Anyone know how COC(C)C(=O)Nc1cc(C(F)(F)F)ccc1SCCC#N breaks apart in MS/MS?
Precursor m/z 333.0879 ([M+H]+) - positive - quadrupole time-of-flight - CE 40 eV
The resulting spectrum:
125.0055 3
161.0455 7
176.9981 10 C7H4F3S+
194.0260 8
204.0091 5 C8H5F3NS+
210.0185 2 C10H6F2NS+
218.0248 2 C9H7F3NS+
227.0448 13 C10H9F2N2S+
230.0254 100 C10H7F3NS+
232.0227 6
CCS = 169.0
